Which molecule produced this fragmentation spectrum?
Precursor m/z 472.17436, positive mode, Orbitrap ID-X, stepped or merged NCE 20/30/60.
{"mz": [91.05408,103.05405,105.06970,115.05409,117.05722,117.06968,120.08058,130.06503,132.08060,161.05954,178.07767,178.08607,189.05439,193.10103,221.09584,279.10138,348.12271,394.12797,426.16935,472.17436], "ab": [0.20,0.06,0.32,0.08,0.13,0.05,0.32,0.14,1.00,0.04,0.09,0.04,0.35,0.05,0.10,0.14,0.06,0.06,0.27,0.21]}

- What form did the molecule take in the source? [M+H]+
- What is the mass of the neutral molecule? 471.1682
- Deduce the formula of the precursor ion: C28H26NO6+
- Assign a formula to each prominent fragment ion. 189.05439 C11H9O3+, 132.08060 C9H10N+, 105.06970 C8H9+
- Assign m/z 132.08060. C9H10N+
- Going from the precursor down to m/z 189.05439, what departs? C17H17NO3
- Any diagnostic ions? 120.08058 = phenylalanine immonium, 91.05408 = benzyl/tropylium
- Molecular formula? C28H25NO6
- Note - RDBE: 17
- Chemical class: Carboxylic acids and derivatives / Amino acids, peptides, and analogues
- Which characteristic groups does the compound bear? carboxylic acid; amide; benzene ring
- Connectivity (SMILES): c1cc2c(C)c(Cc3ccccc3)c(=O)oc2cc1OCC(=O)NC(Cc1ccccc1)C(=O)O
